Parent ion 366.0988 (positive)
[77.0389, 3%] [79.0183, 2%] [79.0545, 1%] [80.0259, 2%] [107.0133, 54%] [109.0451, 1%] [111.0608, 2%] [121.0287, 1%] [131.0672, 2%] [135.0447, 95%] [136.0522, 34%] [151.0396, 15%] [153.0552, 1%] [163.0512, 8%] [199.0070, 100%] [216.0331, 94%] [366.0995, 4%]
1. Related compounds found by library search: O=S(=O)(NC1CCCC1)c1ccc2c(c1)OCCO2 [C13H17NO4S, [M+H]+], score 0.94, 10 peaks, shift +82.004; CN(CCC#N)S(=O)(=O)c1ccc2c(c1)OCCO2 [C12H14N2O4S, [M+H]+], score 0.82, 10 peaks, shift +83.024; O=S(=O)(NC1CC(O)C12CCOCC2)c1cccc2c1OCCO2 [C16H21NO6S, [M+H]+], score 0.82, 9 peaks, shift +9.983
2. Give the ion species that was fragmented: [M+H]+
3. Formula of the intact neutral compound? C15H18F3NO4S
4. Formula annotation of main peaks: 216.0331 C8H10NO4S+, 199.0070 C8H7O4S+, 107.0133 C6H3O2+
5. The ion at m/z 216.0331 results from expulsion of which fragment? C7H9F3
6. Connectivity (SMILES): O=S(=O)(NC1CCC(C(F)(F)F)CC1)c1ccc2c(c1)OCCO2
7. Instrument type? Bruker timsTOF Pro 2
8. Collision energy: 20/40/60 eV combined
9. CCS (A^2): 179.3
